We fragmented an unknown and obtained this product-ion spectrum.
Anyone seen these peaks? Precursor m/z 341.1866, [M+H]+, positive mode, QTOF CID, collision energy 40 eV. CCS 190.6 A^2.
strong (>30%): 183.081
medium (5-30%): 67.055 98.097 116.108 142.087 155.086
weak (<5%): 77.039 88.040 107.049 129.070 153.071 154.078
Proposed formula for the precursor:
C20H25N2O3+
Exercise: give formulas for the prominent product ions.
183.081 C13H11O+, 155.086 C12H11+, 116.108 C6H14NO+, 98.097 C6H12N+, 67.055 C5H7+
Neutral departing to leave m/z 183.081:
C7H14N2O2
Which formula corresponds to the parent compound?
C20H24N2O3
What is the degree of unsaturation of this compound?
10
Substructure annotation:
alcohol, urea, benzene ring
Resolved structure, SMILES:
CN(CC1CC(O)C1)C(=O)NCc1ccc(Oc2ccccc2)cc1
